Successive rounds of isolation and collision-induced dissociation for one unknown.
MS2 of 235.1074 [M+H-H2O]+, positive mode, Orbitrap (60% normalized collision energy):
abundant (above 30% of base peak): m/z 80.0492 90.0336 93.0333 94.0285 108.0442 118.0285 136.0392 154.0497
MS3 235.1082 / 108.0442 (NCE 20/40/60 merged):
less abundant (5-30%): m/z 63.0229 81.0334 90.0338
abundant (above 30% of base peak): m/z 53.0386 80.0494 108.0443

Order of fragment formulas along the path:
C12H15N2O3+, minus C6H9NO2 gives C6H6NO+
Suggest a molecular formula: C12H16N2O4
SMILES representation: Cc1nc(C(=O)N(C)CC(C)O)ccc1C(=O)O
